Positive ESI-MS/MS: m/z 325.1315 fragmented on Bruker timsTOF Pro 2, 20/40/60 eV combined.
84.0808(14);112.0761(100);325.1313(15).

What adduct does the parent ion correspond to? [M+H]+
Which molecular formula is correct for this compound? C16H21ClN2O3
Formula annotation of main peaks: 112.0761 C6H10NO+; 84.0808 C5H10N+
The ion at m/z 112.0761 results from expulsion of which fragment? C10H12ClNO2
Number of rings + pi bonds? 7
Q: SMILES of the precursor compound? CC(C)Oc1ccc(NC(=O)C2CCCC(=O)N2C)c(Cl)c1
